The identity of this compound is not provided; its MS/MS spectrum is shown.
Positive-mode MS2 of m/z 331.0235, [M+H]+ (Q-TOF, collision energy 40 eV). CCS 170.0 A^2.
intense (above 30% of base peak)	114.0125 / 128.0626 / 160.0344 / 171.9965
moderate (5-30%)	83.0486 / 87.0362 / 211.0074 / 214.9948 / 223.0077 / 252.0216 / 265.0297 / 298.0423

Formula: C12H9ClF2N4OS
Smiles: Fc1cc(Cl)c2oc(SCc3ncnn3CCF)nc2c1
